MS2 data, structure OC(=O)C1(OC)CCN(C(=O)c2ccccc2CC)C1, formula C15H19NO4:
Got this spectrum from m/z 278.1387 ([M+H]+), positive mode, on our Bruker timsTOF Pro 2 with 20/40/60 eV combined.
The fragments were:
278.1387; 7 C15H20NO4+ / 133.0652; 100 C9H9O+ / 115.0543; 8 C9H7+ / 105.0700; 30 C8H9+ / 103.0542; 12 C8H7+ / 91.0544; 5 C7H7+ / 79.0540; 16 C6H7+ / 77.0385; 15 C6H5+
